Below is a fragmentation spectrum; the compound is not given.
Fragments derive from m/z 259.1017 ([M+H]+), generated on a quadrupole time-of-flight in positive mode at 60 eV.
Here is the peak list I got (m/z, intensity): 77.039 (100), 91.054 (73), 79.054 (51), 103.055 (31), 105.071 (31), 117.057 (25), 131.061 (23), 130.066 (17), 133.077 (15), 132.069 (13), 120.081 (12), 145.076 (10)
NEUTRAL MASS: 258.0939
PRECURSOR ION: C13H15N4S+
FRAGMENTS: 105.071 C8H9+, 103.055 C8H7+, 91.054 C7H7+, 77.039 C6H5+
DIAGNOSTIC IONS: 77.039 = phenyl
FORMULA: C13H14N4S
RDBE: 9
GROUPS: nitrile, thioether, benzene ring
SMILES: Cc1ccc(C)c(-n2cnnc2SCCC#N)c1
